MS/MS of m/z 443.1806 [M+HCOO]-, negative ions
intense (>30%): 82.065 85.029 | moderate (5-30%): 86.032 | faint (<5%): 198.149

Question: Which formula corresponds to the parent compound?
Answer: C20H25F3N2O3
Question: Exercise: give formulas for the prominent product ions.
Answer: 85.029 C4H5O2-; 82.065 C5H8N-
Question: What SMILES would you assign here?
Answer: CC1CN(C(=O)NC2CC(c3cccc(C(F)(F)F)c3)C2)CC2(CCOC2)O1
Question: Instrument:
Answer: Bruker timsTOF Pro 2
Question: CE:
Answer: 60 eV
Question: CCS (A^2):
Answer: 219.9
